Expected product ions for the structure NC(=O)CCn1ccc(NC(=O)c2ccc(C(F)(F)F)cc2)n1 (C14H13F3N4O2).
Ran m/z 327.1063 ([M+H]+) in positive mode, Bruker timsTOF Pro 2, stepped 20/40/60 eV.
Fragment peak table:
Abundant (>30%): 256.0695 [C11H9F3N3O+] / 238.0589 [C11H7F3N3+] / 310.0801 [C14H11F3N3O2+] / 91.0540 / 173.0217 [C8H4F3O+] / 145.0266 [C7H4F3+] / 182.0391
Less abundant (5-30%): 121.0647 / 327.1052 [C14H14F3N4O2+] / 174.0928 / 268.0700 [C12H9F3N3O+]
Low abundance (<5%): 72.0435 [C3H6NO+]
CCS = 175.0
